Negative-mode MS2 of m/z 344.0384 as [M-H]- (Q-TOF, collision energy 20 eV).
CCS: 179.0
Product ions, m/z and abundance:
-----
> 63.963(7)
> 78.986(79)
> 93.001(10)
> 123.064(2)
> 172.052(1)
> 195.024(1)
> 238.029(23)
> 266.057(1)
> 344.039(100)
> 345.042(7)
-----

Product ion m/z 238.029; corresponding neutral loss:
C3H6O2S
From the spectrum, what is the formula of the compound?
C12H15N3O5S2
RDB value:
7
Deduced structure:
CS(=O)(=O)CCNC(=O)c1nc(S(C)(=O)=O)n2ccccc12
